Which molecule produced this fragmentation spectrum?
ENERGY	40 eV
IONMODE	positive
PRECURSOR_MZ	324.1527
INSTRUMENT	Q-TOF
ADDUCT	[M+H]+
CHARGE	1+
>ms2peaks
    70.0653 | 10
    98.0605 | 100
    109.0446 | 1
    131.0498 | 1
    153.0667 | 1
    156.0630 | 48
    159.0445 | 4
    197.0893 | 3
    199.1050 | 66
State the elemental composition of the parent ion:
C16H20F2N3O2+
Composition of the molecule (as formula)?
C16H19F2N3O2
Sum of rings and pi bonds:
8
Which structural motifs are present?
amide; lactam; aniline nitrogen; benzene ring; piperazine; aryl fluoride
Putative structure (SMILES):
O=C1CCCC(C(=O)N2CCN(c3c(F)cccc3F)CC2)N1
